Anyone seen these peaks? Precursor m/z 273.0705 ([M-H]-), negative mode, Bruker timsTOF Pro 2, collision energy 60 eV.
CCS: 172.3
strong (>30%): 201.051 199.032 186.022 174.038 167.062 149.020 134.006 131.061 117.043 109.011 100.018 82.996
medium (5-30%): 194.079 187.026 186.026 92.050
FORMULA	C14H14N2O2S
NAME	4-(propan-2-yl)-2-[2-(thiophen-2-yl)ethenyl]pyrimidine-5-carboxylic acid
SMILES	CC(C)c1nc(C=Cc2cccs2)ncc1C(=O)O
